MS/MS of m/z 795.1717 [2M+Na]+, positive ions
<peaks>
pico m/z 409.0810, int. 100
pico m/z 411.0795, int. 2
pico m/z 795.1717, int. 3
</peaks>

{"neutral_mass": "386.0912", "formula": "C17H17F3N2O3S", "precursor_ion": "C34H34F6N4NaO6S2+", "rdbe": "9", "instrument": "Bruker timsTOF Pro 2", "collision_energy": "stepped 20/40/60 eV", "ccs": "247.0"}
